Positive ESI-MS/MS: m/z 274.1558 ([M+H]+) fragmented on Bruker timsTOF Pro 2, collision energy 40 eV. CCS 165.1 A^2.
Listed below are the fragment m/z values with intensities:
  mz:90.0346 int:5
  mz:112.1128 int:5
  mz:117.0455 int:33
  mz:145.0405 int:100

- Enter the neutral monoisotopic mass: 273.1477
- Elemental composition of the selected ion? C15H20N3O2+
- Note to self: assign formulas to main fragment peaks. 145.0405 C8H5N2O+; 117.0455 C7H5N2+; 112.1128 C7H14N+; 90.0346 C6H4N+
- Which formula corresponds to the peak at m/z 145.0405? C8H5N2O+
- The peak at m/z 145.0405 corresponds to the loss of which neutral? C7H15NO
- Best-fit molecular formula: C15H19N3O2
- Sum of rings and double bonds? 8
- Functional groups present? amide, alcohol, pyridine, piperidine
- Top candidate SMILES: CCC1(O)CCCN(C(=O)c2cc3cccnc3[nH]2)C1
